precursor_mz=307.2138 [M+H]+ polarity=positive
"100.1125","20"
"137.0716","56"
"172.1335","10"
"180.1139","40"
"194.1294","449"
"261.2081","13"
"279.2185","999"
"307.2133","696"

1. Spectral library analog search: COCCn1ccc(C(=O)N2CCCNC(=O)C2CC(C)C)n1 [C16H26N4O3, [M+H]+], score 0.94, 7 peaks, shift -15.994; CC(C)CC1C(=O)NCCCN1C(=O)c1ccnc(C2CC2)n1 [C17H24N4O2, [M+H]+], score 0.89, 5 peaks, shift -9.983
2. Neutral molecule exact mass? 306.2056
3. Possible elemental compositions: C16H26N4O2 (+3.1 ppm), C13H30N4O2S (-7.9 ppm), C9H23FN10O (+8.1 ppm); 11 CHNOPSFCl formulas within 10 ppm
4. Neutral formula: C16H26N4O2
5. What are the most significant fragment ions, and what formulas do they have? 279.2185 C15H27N4O+; 194.1294 C10H16N3O+; 180.1139 C9H14N3O+; 137.0716 C7H9N2O+
6. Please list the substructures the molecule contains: amide, lactam, pyrazole
7. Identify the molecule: 3-(2-methylpropyl)-4-[1-(propan-2-yl)-1H-pyrazole-3-carbonyl]-1,4-diazepan-2-one
8. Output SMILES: CC(C)CC1C(=O)NCCCN1C(=O)c1ccn(C(C)C)n1
9. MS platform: Bruker timsTOF Pro 2
10. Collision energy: 20 eV
11. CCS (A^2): 171.1
